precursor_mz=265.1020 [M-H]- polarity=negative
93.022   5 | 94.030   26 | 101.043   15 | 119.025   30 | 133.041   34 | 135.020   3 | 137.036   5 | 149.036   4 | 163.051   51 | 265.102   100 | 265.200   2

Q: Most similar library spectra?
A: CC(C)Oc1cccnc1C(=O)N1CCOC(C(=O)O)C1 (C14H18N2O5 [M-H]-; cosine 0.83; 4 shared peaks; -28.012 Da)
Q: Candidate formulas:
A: C13H18N2O2S (+1.4 ppm), C12H20ClFO3 (+2.9 ppm), C10H16F6O (-4.7 ppm), C12H23ClO2S (-5.5 ppm), C13H15FN2O3 (+9.8 ppm); 21 CHNOPSFCl formulas within 10 ppm
Q: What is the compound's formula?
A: C13H18N2O2S
Q: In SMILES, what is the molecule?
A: O=C(NCCSC1CCCC1)c1ccc(O)nc1
Q: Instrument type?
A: Bruker timsTOF Pro 2
Q: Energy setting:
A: stepped 20/40/60 eV
Q: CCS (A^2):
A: 167.3
